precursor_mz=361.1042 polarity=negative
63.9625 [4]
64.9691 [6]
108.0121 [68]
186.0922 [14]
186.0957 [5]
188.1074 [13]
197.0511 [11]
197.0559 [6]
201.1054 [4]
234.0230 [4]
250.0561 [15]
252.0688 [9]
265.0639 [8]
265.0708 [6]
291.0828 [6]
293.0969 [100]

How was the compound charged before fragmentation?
[M-H]-
Exact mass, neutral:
362.1112
Neutral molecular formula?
C15H20F2N2O4S
Which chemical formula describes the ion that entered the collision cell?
C15H19F2N2O4S-
Fragment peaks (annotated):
293.0969 C14H17N2O3S-; 188.1074 C12H14NO-; 186.0922 C12H12NO-; 108.0121 C2H6NO2S-; 64.9691 HO2S-
Structure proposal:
c1cc(C)c(C(=O)N2CCC(OC(F)F)C2)cc1S(=O)(=O)NCC
Which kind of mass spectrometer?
Bruker timsTOF Pro 2
Energy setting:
40 eV
CCS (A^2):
184.6
